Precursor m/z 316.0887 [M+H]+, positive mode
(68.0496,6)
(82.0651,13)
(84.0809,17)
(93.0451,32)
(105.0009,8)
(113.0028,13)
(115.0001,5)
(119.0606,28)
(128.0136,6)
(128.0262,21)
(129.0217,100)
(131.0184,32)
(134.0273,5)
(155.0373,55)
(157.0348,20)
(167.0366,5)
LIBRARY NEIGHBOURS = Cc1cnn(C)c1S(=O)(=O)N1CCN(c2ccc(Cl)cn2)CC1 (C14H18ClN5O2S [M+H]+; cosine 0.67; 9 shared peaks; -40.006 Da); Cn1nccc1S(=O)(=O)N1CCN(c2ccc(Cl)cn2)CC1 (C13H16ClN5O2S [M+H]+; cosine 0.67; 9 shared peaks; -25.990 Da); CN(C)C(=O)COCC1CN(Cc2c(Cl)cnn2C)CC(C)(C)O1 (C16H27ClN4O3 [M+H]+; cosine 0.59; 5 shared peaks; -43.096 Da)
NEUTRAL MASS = 315.0808
FORMULA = C13H18ClN3O2S
DIAGNOSTIC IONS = 84.0809 = tetrahydropyridinium (piperidine type)
NAME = 3-chloro-N-[1-(cyclopropanesulfonyl)piperidin-4-yl]pyridin-4-amine
SMILES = C1(S(=O)(=O)N2CCC(Nc3ccncc3Cl)CC2)CC1
INSTRUMENT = Bruker timsTOF Pro 2
COLLISION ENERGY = 60 eV
CCS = 170.9
